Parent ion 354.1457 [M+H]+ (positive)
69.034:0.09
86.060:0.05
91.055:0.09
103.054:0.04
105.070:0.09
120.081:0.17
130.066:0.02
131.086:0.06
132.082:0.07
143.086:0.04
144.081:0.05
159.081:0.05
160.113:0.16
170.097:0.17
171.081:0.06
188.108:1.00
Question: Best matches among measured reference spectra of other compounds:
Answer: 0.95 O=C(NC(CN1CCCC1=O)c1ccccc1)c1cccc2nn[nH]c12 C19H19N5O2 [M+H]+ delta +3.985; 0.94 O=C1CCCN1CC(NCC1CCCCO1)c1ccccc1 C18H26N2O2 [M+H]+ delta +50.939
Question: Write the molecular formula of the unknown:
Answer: C19H19N3O4
Question: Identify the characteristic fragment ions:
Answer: 91.055 = benzyl/tropylium
Question: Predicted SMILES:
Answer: O=C(O)c1cccc(C(=O)NC(CN2CCCC2=O)c2ccccc2)n1
Question: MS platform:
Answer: Bruker timsTOF Pro 2
Question: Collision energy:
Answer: 40 eV
Question: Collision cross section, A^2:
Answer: 183.3
